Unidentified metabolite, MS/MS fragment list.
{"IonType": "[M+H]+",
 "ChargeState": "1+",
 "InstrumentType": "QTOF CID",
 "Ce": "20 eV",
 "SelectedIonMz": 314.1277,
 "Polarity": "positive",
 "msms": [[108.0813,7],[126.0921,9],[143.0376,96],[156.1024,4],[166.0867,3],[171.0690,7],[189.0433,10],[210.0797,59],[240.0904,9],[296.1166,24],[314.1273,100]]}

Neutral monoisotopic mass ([M+H]+): 314.1277 - 1.0073 = 313.1204 Da
Formula: C14H20ClN3O3, +3.5 ppm, RDBE 6 (one of 37 candidates at 10 ppm).
Which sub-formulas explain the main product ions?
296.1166 C14H19ClN3O2+, loss of water (H2O)
240.0904 C11H15ClN3O+, loss of C3H6O2 (methyl acetate or propionic acid)
210.0797 C10H13ClN3+, loss of C4H8O3
156.1024 C8H14NO2+, loss of C6H7ClN2O
143.0376 C6H8ClN2+, loss of C8H13NO3
126.0921 C7H12NO+, loss of C7H9ClN2O2
108.0813 C7H10N+, loss of C7H11ClN2O3
So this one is 3-[2-(4-chloro-3,5-dimethyl-1H-pyrazol-1-yl)-N-cyclopropylacetamido]-2-methylpropanoic acid, C14H20ClN3O3, with SMILES Cc1nn(CC(=O)N(CC(C)C(=O)O)C2CC2)c(C)c1Cl.
